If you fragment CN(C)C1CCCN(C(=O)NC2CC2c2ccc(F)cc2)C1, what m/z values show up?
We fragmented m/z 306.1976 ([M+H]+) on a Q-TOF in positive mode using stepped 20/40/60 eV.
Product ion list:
82.0649 4 C5H8N+
84.0808 99 C5H10N+
109.0453 3 C7H6F+
110.0604 7 C6H8NO+
112.0760 6 C6H10NO+
115.0544 4 C9H7+
127.1235 13 C7H15N2+
129.1391 4 C7H17N2+
135.0610 7 C9H8F+
155.1185 39 C8H15N2O+
261.1405 38 C15H18FN2O+
306.1982 100 C17H25FN3O+
CCS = 176.6
